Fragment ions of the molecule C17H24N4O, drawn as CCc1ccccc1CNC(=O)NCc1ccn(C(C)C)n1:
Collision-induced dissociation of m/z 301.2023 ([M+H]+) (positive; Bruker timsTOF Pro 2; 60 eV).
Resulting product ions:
BIG PEAKS at m/z 81.045 [C4H5N2+].
MID-SIZE PEAKS at m/z 77.039 [C6H5+]; 91.055 [C7H7+]; 103.055 [C8H7+]; 117.070 [C9H9+]; 119.086 [C9H11+]; 123.092 [C7H11N2+].
SMALL PEAKS at m/z 104.062 [C8H8+]; 115.055 [C9H7+].
